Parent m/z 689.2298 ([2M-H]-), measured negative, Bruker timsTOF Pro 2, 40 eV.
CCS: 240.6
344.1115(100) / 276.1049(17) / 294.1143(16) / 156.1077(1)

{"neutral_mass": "345.1188", "formula": "C16H18F3NO4", "rdbe": "7", "smiles": "O=C(O)CCC1CCCN(C(=O)c2ccc(F)cc2OC(F)F)C1"}
